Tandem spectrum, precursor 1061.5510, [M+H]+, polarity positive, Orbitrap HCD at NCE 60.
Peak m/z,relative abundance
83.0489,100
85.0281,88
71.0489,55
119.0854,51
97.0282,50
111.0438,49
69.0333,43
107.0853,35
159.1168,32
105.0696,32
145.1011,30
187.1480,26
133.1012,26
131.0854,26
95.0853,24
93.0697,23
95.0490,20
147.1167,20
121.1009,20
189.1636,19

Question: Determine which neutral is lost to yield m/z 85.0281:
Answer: C48H80O20
Question: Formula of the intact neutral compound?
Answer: C52H84O22
Question: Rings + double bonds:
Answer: 11
Question: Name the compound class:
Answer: Triterpenoids
Question: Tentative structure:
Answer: CC1OC(OC2C(O)COC(OC3C(C)OC(OC4C(OC(=O)C56CCC(C)(C)CC5C5=CCC7C8(C)CC(O)C(O)C(C)(CO)C8C(O)CC7(C)C5(C)CC6)OCC(O)C4O)C(O)C3O)C2O)C(O)C(O)C1O
